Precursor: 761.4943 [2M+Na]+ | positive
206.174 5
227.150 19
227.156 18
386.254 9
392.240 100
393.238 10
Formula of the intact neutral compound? C21H31N5O. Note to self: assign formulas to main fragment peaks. 392.240 C21H31N5NaO+. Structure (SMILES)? n1cc(NC(=O)N2CCCN(Cc3ccccc3)CC2C)cn1CC(C)C. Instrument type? Bruker timsTOF Pro 2. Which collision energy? stepped 20/40/60 eV. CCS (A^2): 280.4.
